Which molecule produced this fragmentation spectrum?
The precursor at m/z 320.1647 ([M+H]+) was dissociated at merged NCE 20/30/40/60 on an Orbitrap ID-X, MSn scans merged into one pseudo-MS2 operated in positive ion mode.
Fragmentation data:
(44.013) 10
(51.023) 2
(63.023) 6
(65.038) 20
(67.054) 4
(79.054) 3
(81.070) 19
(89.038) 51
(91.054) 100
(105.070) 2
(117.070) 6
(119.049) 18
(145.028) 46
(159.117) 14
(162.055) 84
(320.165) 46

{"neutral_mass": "319.1572", "precursor_ion": "C21H22NO2+", "fragments": "162.055 C9H8NO2+, 159.117 C12H15+, 145.028 C9H5O2+, 119.049 C8H7O+, 91.054 C7H7+, 89.038 C7H5+, 81.070 C6H9+, 65.038 C5H5+", "formula": "C21H21NO2", "rdbe": "12", "groups": "amide; benzene ring; furan", "smiles": "c1ccc2oc(C(=O)NCC3(c4ccccc4)CCCC3)cc2c1"}
